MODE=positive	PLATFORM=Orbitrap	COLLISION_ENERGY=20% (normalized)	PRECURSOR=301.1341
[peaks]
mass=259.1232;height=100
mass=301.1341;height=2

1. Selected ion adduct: [M+H]+
2. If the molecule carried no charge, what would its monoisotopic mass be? 300.1263
3. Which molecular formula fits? C20H16N2O
4. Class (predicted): Carbazoles
5. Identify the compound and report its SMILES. CC(=O)Nc1ccccc1-c1cccc2c1[nH]c1ccccc12
6. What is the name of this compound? GeA-69
